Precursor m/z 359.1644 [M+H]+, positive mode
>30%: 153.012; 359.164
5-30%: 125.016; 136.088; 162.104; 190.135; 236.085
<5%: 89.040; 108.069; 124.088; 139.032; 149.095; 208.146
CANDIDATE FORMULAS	C19H23ClN4O (+3.0 ppm), C18H24F2O5 (-5.7 ppm), C13H28Cl2N4O3 (+9.2 ppm), C13H28ClFN4O2S (-9.6 ppm); 74 CHNOPSFCl formulas within 10 ppm
FORMULA	C19H23ClN4O
FRAGMENTS	236.085 C13H15ClNO+; 153.012 C8H6ClO+; 125.016 C7H6Cl+
SMILES	CCc1cc(N2CCCC(NC(=O)c3ccc(Cl)cc3C)C2)ncn1
NAME	4-chloro-N-[1-(6-ethylpyrimidin-4-yl)piperidin-3-yl]-2-methylbenzamide
INSTRUMENT	Bruker timsTOF Pro 2
COLLISION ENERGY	stepped 20/40/60 eV
